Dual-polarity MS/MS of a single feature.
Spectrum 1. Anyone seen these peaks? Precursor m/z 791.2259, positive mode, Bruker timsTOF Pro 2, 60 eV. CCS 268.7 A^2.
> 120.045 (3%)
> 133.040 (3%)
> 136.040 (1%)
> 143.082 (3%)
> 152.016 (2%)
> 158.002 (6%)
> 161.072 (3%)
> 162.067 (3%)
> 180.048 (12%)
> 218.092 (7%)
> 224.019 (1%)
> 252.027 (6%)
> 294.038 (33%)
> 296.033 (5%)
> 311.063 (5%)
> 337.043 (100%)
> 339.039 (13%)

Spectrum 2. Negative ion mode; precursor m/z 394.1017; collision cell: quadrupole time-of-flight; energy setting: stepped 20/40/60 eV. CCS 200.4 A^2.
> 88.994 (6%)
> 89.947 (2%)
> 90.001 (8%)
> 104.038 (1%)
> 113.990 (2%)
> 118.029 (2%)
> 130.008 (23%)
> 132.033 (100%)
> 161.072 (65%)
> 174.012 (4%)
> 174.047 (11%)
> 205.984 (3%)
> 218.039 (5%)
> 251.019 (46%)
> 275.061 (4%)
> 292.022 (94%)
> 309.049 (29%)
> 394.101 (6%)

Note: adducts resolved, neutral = 395.1093 from 791.2259 as [2M+H]+, 395.1090 from 394.1017 as [M-H]-.
FORMULA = C16H21N5O3S2
FRAGMENTS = from the [M-H]- precursor, 309.049 C12H13N4O2S2-, 292.022 C12H10N3O2S2-, 218.039 C10H8N3OS-, 205.984 C8H4N3S2-, 90.001 C2H4NOS-
SMILES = CCOc1ccccc1Nc1nnc(SCC(=O)NC(=O)NC(C)C)s1
